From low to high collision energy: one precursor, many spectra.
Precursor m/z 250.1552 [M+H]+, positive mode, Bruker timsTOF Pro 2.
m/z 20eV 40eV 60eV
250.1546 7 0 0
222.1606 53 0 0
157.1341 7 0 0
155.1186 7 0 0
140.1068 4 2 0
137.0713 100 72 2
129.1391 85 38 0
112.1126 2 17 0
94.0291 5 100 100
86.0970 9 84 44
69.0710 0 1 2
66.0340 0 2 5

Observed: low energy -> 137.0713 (C7H9N2O+) base peak; high energy -> 94.0291 (C5H4NO+) base peak.
Annotate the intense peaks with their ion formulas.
222.1606 C12H20N3O+, 137.0713 C7H9N2O+, 129.1391 C7H17N2+, 112.1126 C7H14N+, 94.0291 C5H4NO+, 86.0970 C5H12N+
Q: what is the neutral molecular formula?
C13H19N3O2
Write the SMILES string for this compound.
c1cc[nH]c1C(=O)N1CCNC(=O)C1(C)CCC
